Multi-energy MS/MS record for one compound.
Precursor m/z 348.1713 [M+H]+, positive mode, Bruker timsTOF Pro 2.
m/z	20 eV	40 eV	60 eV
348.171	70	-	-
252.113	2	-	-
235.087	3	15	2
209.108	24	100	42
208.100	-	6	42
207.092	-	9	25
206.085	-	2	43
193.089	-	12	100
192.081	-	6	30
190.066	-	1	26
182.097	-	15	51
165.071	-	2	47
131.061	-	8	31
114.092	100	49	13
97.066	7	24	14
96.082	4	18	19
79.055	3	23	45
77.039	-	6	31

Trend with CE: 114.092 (C6H12NO+) dominant early, 193.089 (C14H11N+) dominant late.
Q: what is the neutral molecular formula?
C21H21N3O2
Structure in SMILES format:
O=C(Nc1c(-c2ccccc2)[nH]c2ccccc12)NC1CC2CCC1O2
